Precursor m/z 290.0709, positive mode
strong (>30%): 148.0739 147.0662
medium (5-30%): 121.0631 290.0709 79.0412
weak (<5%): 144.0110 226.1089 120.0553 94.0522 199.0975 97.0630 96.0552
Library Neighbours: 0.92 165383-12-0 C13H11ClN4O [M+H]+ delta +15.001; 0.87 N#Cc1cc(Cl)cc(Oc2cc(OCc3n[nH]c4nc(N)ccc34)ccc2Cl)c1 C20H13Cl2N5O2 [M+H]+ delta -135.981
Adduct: [M+H]+
Formula: C12H11N5O2S
Precursor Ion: C12H12N5O2S+
Fragments: 148.0739 C7H8N4+; 147.0662 C7H7N4+; 79.0412 C5H5N+
Groups: sulfonamide, pyridine, pyrazole, pyrimidine
Smiles: Cc1cnn2cc(NS(=O)(=O)c3cccnc3)cnc12
Instrument: Orbitrap ID-X
Collision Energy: 30% (normalized)
